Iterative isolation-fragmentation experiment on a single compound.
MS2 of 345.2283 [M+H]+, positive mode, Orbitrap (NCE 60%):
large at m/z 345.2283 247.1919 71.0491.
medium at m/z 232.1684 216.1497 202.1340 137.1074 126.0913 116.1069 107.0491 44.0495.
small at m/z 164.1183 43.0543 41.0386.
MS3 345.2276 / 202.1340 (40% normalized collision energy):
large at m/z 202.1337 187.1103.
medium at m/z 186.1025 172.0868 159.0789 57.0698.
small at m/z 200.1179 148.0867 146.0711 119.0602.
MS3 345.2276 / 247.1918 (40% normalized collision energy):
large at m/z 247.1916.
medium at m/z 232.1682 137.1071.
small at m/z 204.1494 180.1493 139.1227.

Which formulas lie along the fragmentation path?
C19H29N4O2+, minus C7H13NO2 gives C12H16N3+
C19H29N4O2+, minus C5H6O2 gives C14H23N4+
Top-ranked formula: C19H28N4O2
Enter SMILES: CC(C)(C)c1ccc(N2CC3CN(C(=O)C4CCCO4)CC3C2)nn1
